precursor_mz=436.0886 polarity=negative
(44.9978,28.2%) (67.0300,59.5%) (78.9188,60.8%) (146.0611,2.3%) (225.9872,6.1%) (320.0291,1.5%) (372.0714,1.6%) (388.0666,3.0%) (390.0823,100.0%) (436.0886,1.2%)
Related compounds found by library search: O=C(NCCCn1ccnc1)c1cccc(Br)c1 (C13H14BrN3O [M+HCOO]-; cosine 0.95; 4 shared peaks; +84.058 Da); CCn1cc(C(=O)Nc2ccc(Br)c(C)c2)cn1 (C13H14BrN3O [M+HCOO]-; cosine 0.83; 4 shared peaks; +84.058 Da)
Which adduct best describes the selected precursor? [M+HCOO]-
Proposed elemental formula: C18H22BrN3O2
What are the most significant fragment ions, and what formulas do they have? 390.0823 C18H21BrN3O2-; 225.9872 C9H9BrNO-; 78.9188 Br-; 67.0300 C3H3N2-
Can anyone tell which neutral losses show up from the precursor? CH2O2 (formic acid from the adduct) to 390.0823
Indicative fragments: 78.9188 = bromide
SMILES: O=C(CCc1cccc(Br)c1)NC1CC(Cn2ccnc2)CC1O
Instrument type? Orbitrap ID-X, MSn scans merged into one pseudo-MS2
Collision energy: merged NCE 15/20/40/60
